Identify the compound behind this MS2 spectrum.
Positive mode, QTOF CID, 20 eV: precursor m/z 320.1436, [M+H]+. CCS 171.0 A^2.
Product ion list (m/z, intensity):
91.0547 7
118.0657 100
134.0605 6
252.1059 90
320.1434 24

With [M+H]+ as the ion type, we get M = 320.1436 - 1.0073 = 319.1363.
Mass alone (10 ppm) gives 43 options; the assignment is C16H21N3O2S, error +2.7 ppm, RDBE 8.
Fragments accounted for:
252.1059 C13H18NO2S+, loss of C3H4N2
118.0657 C8H8N+, loss of C8H14N2O2S
91.0547 C7H7+, loss of C9H15N3O2S; benzyl/tropylium
Substructures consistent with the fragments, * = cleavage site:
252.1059 *Cc1ccc(CNS(=O)(=O)C2CC(C)C2)cc1
118.0657 *Cc1ccc(CN*)cc1
Match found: C16H21N3O2S / CC1CC(S(=O)(=O)NCc2ccc(Cn3cccn3)cc2)C1
